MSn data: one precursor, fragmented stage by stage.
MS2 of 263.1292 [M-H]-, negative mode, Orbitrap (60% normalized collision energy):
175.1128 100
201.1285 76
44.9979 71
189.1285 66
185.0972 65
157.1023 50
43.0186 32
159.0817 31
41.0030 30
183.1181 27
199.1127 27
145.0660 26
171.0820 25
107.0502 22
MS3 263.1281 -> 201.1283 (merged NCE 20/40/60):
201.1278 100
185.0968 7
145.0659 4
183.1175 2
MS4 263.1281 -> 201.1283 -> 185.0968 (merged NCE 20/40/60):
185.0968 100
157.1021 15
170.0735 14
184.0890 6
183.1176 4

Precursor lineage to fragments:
C15H19O4- -(CH2O3)-> C14H17O- -(CH4)-> C13H13O-
Provide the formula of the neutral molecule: C15H20O4. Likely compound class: Prenol lipids / Terpene lactones. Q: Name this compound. Blennin B. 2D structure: CC1=C2CC(C)(C)CC2C(O)C2=C(C1)C(=O)OC2O. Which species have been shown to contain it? Lactarius blennius.
